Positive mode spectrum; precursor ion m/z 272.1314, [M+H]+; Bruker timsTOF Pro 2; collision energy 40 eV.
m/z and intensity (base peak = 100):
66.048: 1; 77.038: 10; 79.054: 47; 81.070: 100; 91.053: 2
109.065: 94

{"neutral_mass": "271.1242", "precursor_ion": "C13H22NO3S+", "fragments": "109.065 C7H9O+, 81.070 C6H9+, 79.054 C6H7+, 77.038 C6H5+", "formula": "C13H21NO3S", "rdbe": "4", "groups": "amide", "smiles": "CC1(C)CN(C(=O)C2C3CCCC32)CCS1(=O)=O", "name": "4-{bicyclo[3.1.0]hexane-6-carbonyl}-2,2-dimethyl-1lambda6-thiomorpholine-1,1-dione"}
